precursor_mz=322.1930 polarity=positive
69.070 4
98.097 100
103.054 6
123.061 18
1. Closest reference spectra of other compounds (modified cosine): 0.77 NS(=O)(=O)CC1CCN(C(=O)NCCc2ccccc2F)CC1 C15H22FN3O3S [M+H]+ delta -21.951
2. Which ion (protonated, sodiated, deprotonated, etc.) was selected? [M+H]+
3. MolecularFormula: C17H24FN3O2
4. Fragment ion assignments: 123.061 C8H8F+; 103.054 C8H7+; 98.097 C6H12N+; 69.070 C5H9+
5. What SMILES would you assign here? CC(NC(=O)CNC(=O)CN1CCCC1C)c1ccc(F)cc1
6. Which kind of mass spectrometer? Bruker timsTOF Pro 2
7. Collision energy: 40 eV
8. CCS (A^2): 180.5
